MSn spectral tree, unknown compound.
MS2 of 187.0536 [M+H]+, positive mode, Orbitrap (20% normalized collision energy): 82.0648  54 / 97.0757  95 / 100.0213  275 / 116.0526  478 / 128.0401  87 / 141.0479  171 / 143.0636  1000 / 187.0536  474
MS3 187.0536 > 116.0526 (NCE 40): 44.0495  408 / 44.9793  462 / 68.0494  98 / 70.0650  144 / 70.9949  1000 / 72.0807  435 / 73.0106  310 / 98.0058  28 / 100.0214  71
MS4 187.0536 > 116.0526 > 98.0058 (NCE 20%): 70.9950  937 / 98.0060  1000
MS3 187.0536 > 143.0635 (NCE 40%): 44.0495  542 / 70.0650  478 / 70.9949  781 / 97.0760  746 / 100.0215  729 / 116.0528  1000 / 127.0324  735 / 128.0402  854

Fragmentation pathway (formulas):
C7H11N2O2S+ -(CO2)-> C6H11N2S+
formula	C7H10N2O2S
smiles	CN(C)C(C(=O)O)c1cscn1
